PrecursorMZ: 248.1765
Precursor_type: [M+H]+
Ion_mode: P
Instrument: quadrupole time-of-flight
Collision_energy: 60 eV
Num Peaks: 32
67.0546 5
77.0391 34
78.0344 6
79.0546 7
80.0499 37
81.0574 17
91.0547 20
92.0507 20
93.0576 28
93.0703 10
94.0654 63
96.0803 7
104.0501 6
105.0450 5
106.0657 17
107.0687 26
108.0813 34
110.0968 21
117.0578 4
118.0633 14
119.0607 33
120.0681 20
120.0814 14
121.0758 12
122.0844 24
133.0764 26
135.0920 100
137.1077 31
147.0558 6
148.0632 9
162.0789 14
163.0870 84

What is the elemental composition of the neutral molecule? C14H21N3O. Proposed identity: 3-cyclopentyl-1-(2,4,6-trimethylpyridin-3-yl)urea. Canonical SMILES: C1CCC(NC(=O)Nc2c(C)cc(C)nc2C)C1.
